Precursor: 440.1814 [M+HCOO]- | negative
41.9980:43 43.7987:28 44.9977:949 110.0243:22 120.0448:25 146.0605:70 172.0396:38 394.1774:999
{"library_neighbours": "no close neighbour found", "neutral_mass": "395.1845", "candidate_formulas": "C15H30FN5O2S2 (+1.8 ppm), C22H25N3O4 (-3.3 ppm), C18H21N9O2 (+3.5 ppm), C14H27ClFN7O3 (-4.0 ppm); 42 CHNOPSFCl formulas within 5 ppm", "formula": "C22H25N3O4", "fragments": "394.1774 C22H24N3O4-; 146.0605 C9H8NO-; 41.9980 CNO-", "smiles": "O=C(NC1CCN(C(=O)c2ccoc2)CC1)C1CCCN1C(=O)c1ccccc1", "instrument": "Orbitrap ID-X", "collision_energy": "NCE 15/20/60 merged"}
